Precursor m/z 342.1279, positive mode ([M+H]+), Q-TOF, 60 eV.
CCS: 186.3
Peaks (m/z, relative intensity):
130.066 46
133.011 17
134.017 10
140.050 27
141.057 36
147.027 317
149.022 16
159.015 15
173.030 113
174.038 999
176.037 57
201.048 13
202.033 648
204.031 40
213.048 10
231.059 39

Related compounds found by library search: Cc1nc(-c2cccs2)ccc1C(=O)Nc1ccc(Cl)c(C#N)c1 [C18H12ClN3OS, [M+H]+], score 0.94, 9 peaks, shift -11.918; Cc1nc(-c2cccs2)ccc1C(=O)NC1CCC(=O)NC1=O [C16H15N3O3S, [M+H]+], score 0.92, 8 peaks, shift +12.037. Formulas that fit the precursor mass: C18H19N3O2S (+2.4 ppm), C10H15N9O5 (+3.0 ppm), C13H17F2N7S (-8.2 ppm), C9H18F2N7O3P (+8.6 ppm), C12H24ClN3O4S (+8.8 ppm); 66 CHNOPSFCl formulas within 10 ppm. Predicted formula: C18H19N3O2S. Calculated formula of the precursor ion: C18H20N3O2S+. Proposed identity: 1-[2-methyl-6-(thiophen-2-yl)pyridine-3-carbonyl]-octahydropyrrolo[1,2-a]pyrimidin-4-one. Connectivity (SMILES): Cc1nc(-c2cccs2)ccc1C(=O)N1CCC(=O)N2CCCC21.
